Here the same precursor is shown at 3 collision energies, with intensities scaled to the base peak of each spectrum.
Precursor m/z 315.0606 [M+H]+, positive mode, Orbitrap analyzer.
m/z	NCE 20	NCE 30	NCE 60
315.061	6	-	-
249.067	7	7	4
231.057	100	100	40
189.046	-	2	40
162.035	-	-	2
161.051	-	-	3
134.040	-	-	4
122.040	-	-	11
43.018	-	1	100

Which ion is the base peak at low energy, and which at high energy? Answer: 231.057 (C12H8FN2O2+) and 43.018 (C2H3O+), respectively.
{"formula": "C16H11FN2O2S", "smiles": "CC(=O)c1nn(-c2ccc(F)cc2)cc1C(=O)c1cccs1"}
